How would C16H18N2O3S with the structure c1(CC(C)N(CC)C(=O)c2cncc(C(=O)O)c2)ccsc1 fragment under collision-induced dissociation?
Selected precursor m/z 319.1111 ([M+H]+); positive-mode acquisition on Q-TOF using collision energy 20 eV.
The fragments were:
**dominant [over 30%]** 125.0423 [C7H9S+] 168.0845 [C9H14NS+] 319.1116 [C16H19N2O3S+]
**intermediate [5 to 30%]** 97.0111 [C5H5S+] 150.0190 [C7H4NO3+] 152.0345 [C7H6NO3+] 195.0770 [C9H11N2O3+] 221.0925 [C11H13N2O3+]
